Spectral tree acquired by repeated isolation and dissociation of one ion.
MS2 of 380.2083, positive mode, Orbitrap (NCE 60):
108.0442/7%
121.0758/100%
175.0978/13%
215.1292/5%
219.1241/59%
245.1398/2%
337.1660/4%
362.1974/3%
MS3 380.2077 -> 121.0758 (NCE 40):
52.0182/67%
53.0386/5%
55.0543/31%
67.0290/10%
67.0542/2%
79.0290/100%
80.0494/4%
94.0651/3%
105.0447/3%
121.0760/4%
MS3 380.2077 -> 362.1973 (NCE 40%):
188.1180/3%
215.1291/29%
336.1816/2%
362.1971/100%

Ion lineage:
C21H26N5O2+ -(H2O)-> C21H24N5O+
Question: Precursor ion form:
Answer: [M+H]+
Question: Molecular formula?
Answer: C21H25N5O2
Question: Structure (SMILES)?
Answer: CC(=O)c1ccc(N2CCN(C(=O)c3cc(N4CCCC4)ncn3)CC2)cc1
